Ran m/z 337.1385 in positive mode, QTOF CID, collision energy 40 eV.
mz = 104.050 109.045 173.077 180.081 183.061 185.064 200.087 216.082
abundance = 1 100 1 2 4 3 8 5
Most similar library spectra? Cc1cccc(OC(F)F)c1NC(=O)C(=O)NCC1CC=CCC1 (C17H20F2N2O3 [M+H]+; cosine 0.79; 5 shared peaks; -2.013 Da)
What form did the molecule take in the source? [M+H]+
Formula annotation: C17H21FN2O2S
What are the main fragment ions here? 200.087 C13H11FN+; 183.061 C13H8F+; 109.045 C7H6F+
Fingerprint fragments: 109.045 = fluorobenzyl
Compound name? N,N-diethyl-4-{[(2-fluorophenyl)methyl]amino}benzene-1-sulfonamide
Elucidated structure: CCN(CC)S(=O)(=O)c1ccc(NCc2ccccc2F)cc1
